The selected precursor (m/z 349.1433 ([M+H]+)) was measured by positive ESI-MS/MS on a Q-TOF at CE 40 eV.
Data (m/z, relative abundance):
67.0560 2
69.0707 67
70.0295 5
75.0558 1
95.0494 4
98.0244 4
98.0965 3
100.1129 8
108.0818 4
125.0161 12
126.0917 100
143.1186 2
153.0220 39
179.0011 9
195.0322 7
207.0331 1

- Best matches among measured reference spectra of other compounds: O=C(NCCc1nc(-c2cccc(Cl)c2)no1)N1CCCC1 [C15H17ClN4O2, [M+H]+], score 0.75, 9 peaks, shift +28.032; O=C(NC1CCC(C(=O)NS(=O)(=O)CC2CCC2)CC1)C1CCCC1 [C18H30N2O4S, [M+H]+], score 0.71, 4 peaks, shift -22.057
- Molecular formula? C17H21ClN4O2
- Assign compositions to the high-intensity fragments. 179.0011 C8H4ClN2O+; 153.0220 C7H6ClN2+; 126.0917 C7H12NO+; 125.0161 C7H6Cl+; 69.0707 C5H9+
- Connectivity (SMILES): CN(C(=O)NCCc1nc(-c2cccc(Cl)c2)no1)C1CCCC1
- Compound: 1-{2-[3-(3-chlorophenyl)-1,2,4-oxadiazol-5-yl]ethyl}-3-cyclopentyl-3-methylurea
